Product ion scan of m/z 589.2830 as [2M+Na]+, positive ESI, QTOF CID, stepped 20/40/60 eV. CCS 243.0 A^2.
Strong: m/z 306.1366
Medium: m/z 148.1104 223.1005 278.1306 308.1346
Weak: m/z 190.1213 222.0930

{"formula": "C12H21N5OS", "fragments": "306.1366 C12H21N5NaOS+; 222.0930 C10H17NNaOS+; 190.1213 C10H17NNaO+; 148.1104 C8H15NNa+", "smiles": "C(=O)(CSc1nnnn1C)N(CC)C1CCCCC1"}
